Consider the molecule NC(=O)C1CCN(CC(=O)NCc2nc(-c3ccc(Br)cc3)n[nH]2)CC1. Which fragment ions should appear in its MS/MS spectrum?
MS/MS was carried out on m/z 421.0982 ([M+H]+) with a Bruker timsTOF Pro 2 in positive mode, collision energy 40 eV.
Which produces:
mz = [96.0814, 98.0610, 112.0769, 124.0760, 141.1029, 142.0857, 265.0082, 376.0781];
height = [0.12, 0.08, 0.06, 0.19, 1.00, 0.05, 0.06, 0.08];
label = ["C6H10N+", "C5H8NO+", "C6H10NO+", "C7H10NO+", "C7H13N2O+", "", "C10H10BrN4+", "C16H19BrN5O+"]
